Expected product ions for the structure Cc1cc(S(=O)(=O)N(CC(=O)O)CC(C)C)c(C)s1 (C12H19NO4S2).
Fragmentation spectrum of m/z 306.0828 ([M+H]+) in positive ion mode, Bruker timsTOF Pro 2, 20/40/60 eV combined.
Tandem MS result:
MZ:65.0387; I:4; ann:C5H5+ / MZ:67.0545; I:13; ann:C5H7+ / MZ:70.9952; I:5
MZ:77.0387; I:16 / MZ:78.0463; I:10 / MZ:86.0964; I:100; ann:C5H12N+
MZ:111.0267; I:49; ann:C6H7S+ / MZ:113.0222; I:3 / MZ:127.0215; I:20
MZ:174.9890; I:59; ann:C6H7O2S2+ / MZ:176.9854; I:7 / MZ:260.0777; I:15; ann:C11H18NO2S2+
